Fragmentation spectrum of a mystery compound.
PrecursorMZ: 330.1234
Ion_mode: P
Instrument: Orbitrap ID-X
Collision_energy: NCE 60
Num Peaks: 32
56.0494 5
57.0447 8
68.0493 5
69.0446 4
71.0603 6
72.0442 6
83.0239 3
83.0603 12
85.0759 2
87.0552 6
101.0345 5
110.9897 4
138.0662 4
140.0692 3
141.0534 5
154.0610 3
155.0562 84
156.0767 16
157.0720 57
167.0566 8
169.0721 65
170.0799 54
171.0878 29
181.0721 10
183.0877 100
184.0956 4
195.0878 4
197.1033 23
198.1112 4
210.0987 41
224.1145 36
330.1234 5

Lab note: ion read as [M+H]+, so M = 330.1234 - 1.0073 = 329.1161 Da.
Accurate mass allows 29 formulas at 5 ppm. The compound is C12H19N5O4S (+1.1 ppm, 6 rings plus double bonds).
The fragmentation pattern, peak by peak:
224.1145 C9H14N5O2+, loss of C3H6O2S
210.0987 C8H12N5O2+, loss of C4H8O2S
183.0877 C7H11N4O2+, loss of C5H9NO2S
170.0799 C6H10N4O2+, loss of C6H10NO2S
169.0721 C6H9N4O2+, loss of C6H11NO2S
157.0720 C5H9N4O2+, loss of C7H11NO2S
155.0562 C5H7N4O2+, loss of C7H13NO2S
Q: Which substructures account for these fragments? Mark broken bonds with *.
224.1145 *N1CCN(c2nc(OC)nc(OC)n2)CC1
157.0720 *N(*)c1nc(OC)nc(OC)n1
155.0562 *N(*)c1nc(OC)nc(OC)n1
This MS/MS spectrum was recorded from COc1nc(OC)nc(N2CCN(S(=O)(=O)C3CC3)CC2)n1, which has the formula C12H19N5O4S.
